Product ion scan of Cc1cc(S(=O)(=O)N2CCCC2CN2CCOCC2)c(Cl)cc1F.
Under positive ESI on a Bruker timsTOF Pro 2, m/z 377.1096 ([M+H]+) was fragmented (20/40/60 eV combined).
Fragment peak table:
- tall, 30-100%: 206.9685 [C7H5ClFO2S+],377.1112 [C16H23ClFN2O3S+]
- medium, 5-30%: 100.0764 [C5H10NO+],143.0068,159.0018,171.0129,235.9950 [C8H8ClFNO2S+],290.0421 [C12H14ClFNO2S+]
- short, 0-5%: 107.0299 [C7H4F+]
CCS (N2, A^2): 178.3
